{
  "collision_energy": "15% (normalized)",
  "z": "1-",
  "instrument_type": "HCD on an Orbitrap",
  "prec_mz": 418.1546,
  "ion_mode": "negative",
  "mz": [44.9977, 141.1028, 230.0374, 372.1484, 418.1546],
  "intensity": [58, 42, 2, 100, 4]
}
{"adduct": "[M+HCOO]-", "neutral_mass": "373.1557", "formula": "C20H24ClN3O2", "fragments": "372.1484 C20H23ClN3O2-, 141.1028 C7H13N2O-", "smiles": "CNC(=O)C1CCCN(C(=O)NC(C)c2ccc(Cl)c3ccccc23)C1"}
